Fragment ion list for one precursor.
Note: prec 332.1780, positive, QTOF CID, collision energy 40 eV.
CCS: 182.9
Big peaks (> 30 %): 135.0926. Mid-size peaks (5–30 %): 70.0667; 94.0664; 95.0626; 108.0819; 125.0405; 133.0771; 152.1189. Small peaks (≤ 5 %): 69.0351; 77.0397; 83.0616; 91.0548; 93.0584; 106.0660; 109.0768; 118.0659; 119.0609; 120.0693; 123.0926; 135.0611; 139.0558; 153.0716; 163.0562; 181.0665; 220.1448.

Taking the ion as [M+H]+, the neutral mass is 332.1780 - 1.0073 = 331.1707 Da.
36 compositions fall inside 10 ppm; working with C18H22FN3O2 (+3.4 ppm; RDBE 9).
Here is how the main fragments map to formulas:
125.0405 C7H6FO+, loss of C11H17N3O
70.0667 C4H8N+, loss of C14H15FN2O2; pyrrolinium (proline/pyrrolidine immonium)
Fragmentation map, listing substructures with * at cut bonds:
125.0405 *COc1ccc(F)cc1
70.0667 *C1CCCN1*
Compound: c1cc(OCCCC(=O)N2CCCC2c2cnn(C)c2)ccc1F; Formula: C18H22FN3O2
